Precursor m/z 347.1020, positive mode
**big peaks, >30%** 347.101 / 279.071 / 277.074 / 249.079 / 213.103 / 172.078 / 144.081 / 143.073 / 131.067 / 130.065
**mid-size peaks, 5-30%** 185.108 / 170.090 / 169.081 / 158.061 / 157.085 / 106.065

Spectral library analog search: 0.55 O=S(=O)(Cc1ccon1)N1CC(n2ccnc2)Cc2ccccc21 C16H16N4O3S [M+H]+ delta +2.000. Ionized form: [M+H]+. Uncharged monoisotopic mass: 346.0945. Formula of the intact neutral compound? C15H15ClN6O2. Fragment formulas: 277.074 C14H14ClN2O2+, 249.079 C13H14ClN2O+, 213.103 C13H13N2O+, 185.108 C12H13N2+, 158.061 C10H8NO+, 144.081 C10H10N+, 143.073 C10H9N+, 130.065 C9H8N+. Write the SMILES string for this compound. Cc1noc(Cl)c1CCC(=O)Nc1cccc(Cc2nn[nH]n2)c1. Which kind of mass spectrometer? Bruker timsTOF Pro 2. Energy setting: 20/40/60 eV combined. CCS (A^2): 170.8.
